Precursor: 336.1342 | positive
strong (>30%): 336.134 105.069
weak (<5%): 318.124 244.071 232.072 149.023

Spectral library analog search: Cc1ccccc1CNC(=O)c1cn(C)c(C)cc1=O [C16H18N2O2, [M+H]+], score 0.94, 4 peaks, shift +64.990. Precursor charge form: [M+H]+. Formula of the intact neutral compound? C19H17N3O3. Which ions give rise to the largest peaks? 105.069 C8H9+. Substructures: amide; benzene ring; pyrazole. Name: N-[1-(2-methylbenzyl)-1H-pyrazol-3-yl]-1,3-benzodioxole-5-carboxamide. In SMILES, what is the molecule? Cc1ccccc1Cn1ccc(NC(=O)c2ccc3c(c2)OCO3)n1. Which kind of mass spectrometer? Orbitrap ID-X. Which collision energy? NCE 20%.
